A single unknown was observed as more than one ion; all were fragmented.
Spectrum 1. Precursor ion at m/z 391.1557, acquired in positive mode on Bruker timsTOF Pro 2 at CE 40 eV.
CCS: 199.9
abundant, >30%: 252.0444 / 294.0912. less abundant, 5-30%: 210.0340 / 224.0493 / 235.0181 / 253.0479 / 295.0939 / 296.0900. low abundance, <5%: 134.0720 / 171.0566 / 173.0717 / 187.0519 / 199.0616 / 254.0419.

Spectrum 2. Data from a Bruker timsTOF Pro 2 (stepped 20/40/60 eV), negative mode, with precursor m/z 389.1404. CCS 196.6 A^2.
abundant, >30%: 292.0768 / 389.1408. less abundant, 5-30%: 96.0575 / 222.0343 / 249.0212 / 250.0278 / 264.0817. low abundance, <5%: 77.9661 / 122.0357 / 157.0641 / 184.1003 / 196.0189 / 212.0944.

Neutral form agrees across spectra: 390.1484 from 391.1557 as [M+H]+; 390.1477 from 389.1404 as [M-H]-.
- Suggest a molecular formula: C17H22N6O3S
- What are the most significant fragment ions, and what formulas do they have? from the [M-H]- precursor, 292.0768 C13H14N3O3S-, 264.0817 C12H14N3O2S-, 250.0278 C10H8N3O3S-, 222.0343 C9H8N3O2S-, 96.0575 C4H6N3-
- Structural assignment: n1(CCC)c(CCC(=O)Nc2cc(C)n[nH]2)nc2cc(S(N)(=O)=O)ccc21
